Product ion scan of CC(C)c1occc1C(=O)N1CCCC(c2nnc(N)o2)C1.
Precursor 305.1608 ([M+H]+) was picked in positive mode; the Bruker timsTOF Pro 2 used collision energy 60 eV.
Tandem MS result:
[77.039,21] [C6H5+]
[79.054,84] [C6H7+]
[81.034,15] [C5H5O+]
[81.070,48] [C6H9+]
[91.055,25] [C7H7+]
[94.042,56] [C4H4N3+]
[95.013,5] [C5H3O2+]
[109.029,23]
[109.065,30] [C7H9O+]
[119.050,10] [C8H7O+]
[122.037,41]
[137.060,100] [C8H9O2+]
Collision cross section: 169.8
